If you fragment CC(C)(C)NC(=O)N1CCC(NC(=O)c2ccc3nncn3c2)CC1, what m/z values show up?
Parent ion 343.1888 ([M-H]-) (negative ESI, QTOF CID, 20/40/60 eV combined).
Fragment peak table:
big peaks: 118.0420, 244.1209
mid-size peaks: 91.0309
Collision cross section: 197.5
